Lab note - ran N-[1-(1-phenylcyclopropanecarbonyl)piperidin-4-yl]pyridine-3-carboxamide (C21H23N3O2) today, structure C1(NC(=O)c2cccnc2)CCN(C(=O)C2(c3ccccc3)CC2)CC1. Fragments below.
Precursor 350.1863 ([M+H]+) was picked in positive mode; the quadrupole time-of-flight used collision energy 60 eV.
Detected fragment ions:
strong (>30%): 91.055 115.055 117.071
